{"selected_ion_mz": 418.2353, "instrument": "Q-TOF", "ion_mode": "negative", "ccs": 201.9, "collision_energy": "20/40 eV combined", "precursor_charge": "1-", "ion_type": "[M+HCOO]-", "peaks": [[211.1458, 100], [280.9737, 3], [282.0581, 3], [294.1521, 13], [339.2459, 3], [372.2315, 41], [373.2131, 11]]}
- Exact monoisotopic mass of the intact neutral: 373.2365
- Which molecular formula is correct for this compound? C21H31N3O3
- Equivalents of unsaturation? 8
- Best-matching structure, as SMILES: CC(=O)N1CCN(C(=O)NCCCc2ccccc2)CCC12CCOCC2
